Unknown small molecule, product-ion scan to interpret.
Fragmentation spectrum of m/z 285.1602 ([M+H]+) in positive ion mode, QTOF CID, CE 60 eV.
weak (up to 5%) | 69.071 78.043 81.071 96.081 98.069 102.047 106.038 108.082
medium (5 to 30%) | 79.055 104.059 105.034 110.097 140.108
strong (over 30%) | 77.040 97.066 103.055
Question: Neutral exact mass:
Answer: 284.1525
Question: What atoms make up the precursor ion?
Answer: C17H21N2O2+
Question: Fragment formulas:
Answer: 140.108 C8H14NO+, 110.097 C7H12N+, 97.066 C6H9O+, 79.055 C6H7+, 77.040 C6H5+
Question: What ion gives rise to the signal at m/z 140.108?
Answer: C8H14NO+
Question: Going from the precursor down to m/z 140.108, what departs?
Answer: C9H7NO
Question: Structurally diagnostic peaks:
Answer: 77.040 = phenyl
Question: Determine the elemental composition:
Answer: C17H20N2O2
Question: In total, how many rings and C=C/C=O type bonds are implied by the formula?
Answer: 9
Question: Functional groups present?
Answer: tertiary amine; benzene ring; pyrrolidine
Question: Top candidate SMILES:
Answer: c1ccc(-c2cnc(CN3CCC4(CCOC4)C3)o2)cc1
Question: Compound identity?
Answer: 7-[(5-phenyl-1,3-oxazol-2-yl)methyl]-2-oxa-7-azaspiro[4.4]nonane
